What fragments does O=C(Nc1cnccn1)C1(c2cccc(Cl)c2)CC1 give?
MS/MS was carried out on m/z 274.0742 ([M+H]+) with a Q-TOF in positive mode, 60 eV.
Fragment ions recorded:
```
    115.0548;100 C9H7+
    116.0623;75 C9H8+
    89.0396;6 C7H5+
    149.0158;4 C9H6Cl+
    125.0160;2 C7H6Cl+
    96.0561;2 C4H6N3+
```
CCS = 169.4
